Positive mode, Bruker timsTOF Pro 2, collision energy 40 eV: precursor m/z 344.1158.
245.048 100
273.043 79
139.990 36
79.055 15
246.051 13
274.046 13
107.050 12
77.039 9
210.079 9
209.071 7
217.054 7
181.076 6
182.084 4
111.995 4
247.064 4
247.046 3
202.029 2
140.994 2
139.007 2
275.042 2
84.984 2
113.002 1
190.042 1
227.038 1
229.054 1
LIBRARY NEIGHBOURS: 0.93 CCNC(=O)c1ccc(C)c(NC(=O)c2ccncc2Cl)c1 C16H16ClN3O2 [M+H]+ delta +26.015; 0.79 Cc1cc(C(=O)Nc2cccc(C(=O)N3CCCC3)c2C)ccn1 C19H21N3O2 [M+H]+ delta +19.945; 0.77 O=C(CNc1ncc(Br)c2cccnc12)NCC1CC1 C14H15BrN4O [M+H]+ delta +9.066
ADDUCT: [M+H]+
NEUTRAL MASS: 343.1088
CANDIDATE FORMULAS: C13H23F2NO3S2 (-0.6 ppm), C18H18ClN3O2 (-0.7 ppm), C9H20ClFN7O2P (-1.0 ppm), C11H20F3N5S2 (-7.9 ppm), C9H19FN5O6P (+8.2 ppm); 68 CHNOPSFCl formulas within 10 ppm
FORMULA: C18H18ClN3O2
PRECURSOR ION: C18H19ClN3O2+
SMILES: Cc1ccc(C(=O)NCC2CC2)cc1NC(=O)c1ccncc1Cl
